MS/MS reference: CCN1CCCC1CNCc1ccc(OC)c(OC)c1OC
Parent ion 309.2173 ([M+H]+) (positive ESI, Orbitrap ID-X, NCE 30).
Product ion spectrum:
m/z	相対強度 (%)
112.1118	15
166.0624	20
181.0859	100
